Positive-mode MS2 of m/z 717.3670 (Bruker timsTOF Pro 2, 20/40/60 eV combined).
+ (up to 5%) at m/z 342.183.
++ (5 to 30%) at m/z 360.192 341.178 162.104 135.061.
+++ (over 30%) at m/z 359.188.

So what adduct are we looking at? [2M+H]+
What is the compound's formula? C19H23FN4O2
What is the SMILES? Cn1cnnc1C1CC(O)C(CNC(=O)C2(c3ccc(F)cc3)CC2)C1
